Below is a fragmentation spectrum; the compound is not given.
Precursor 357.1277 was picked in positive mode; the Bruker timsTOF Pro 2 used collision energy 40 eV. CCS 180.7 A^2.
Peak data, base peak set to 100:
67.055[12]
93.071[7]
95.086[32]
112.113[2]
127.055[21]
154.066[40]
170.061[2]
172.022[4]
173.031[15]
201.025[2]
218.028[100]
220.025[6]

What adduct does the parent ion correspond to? [M+H]+
Precursor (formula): C19H21N2O3S+
What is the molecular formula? C19H20N2O3S
What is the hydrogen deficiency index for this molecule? 11
Can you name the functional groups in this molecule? amide; aniline nitrogen; sulfonamide; benzene ring
Identify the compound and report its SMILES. O=C(CN1c2cccc3cccc(c23)S1(=O)=O)NC(C1CC1)C1CC1
